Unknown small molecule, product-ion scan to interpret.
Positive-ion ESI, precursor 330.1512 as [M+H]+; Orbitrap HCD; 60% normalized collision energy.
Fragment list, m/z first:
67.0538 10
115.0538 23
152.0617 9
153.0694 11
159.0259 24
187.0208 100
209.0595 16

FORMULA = C19H23NO2S
SMILES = O=C(NCC(O)C1CCCCC1)c1ccc(-c2ccsc2)cc1
